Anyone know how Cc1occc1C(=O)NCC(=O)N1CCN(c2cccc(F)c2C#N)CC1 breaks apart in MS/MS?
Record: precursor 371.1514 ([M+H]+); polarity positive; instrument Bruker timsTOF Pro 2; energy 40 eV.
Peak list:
strong (>30%): 109.029 [C6H5O2+]
medium (5-30%): 138.056 162.072 [C10H9FN+] 163.067 [C9H8FN2+] 189.083 [C11H10FN2+] 206.109 [C11H13FN3+]
weak (<5%): 151.067 [C8H8FN2+] 177.084 [C10H10FN2+]
CCS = 180.3
